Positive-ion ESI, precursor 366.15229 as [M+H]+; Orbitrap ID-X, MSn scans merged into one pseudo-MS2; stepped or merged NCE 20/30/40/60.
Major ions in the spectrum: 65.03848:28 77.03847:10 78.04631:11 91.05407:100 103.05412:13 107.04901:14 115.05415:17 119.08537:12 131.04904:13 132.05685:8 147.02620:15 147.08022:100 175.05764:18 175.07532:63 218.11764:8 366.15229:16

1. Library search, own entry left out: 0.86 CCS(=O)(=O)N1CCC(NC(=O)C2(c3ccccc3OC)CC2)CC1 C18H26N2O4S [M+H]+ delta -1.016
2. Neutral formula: C22H23NO2S
3. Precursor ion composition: C22H24NO2S+
4. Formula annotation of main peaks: 175.07532 C11H11O2+; 147.08022 C10H11O+; 91.05407 C7H7+
5. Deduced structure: C(=O)(NC(C)Cc1csc2ccccc12)C1(c2ccccc2OC)CC1
6. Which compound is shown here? N-[1-(1-Benzothiophen-3-yl)propan-2-yl]-1-(2-methoxyphenyl)cyclopropane-1-carboxamide
